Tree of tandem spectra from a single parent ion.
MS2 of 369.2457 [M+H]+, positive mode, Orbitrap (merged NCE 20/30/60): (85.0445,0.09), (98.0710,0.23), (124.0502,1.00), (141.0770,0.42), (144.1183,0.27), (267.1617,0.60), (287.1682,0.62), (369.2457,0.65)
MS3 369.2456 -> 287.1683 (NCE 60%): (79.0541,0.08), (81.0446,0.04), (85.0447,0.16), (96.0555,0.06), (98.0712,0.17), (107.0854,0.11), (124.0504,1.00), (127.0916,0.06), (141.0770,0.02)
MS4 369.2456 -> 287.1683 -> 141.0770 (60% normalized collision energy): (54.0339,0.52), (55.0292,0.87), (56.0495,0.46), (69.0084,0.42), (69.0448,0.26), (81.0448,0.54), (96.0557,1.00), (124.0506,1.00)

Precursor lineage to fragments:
C19H31F2N4O+ -(C6H10)-> C13H21F2N4O+ -(C8H12F2)-> C5H9N4O+
Predicted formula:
C19H30F2N4O
Annotated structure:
n1c(NC(=O)NC(C)C2CCC(F)(F)CC2)c(C)cn1C1CCCCC1
